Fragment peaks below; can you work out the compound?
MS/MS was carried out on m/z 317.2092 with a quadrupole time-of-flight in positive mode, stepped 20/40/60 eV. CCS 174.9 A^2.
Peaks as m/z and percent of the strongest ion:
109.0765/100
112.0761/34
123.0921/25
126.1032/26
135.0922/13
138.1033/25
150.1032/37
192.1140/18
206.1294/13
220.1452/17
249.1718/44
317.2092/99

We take [M+H]+, so the intact neutral weighs 317.2092 - 1.0073 = 316.2019 Da.
Candidate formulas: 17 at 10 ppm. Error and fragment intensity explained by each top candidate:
C13H25FN6O2 -1.2 ppm, 74%
C16H24N6O +2.4 ppm, 100%
C14H29N4O2P -2.8 ppm, 74%
C13H28N6OS -8.2 ppm, 74%
Best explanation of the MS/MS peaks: C16H24N6O (+2.4 ppm, RDBE 8).
Explaining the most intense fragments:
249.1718 C13H21N4O+, loss of C3H4N2
150.1032 C8H12N3+, loss of C8H13N3O
138.1033 C7H12N3+, loss of C9H13N3O
126.1032 C6H12N3+, loss of C10H13N3O
123.0921 C7H11N2+, loss of C9H14N4O
112.0761 C6H10NO+, loss of C10H15N5
109.0765 C6H9N2+, loss of C10H16N4O
This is (3R,4S)-4-(1,5-dimethyl-1H-pyrazol-4-yl)-N-methyl-N-[2-(1H-pyrazol-1-yl)ethyl]pyrrolidine-3-carboxamide (C16H24N6O): Cc1c(C2CNCC2C(=O)N(C)CCn2cccn2)cnn1C
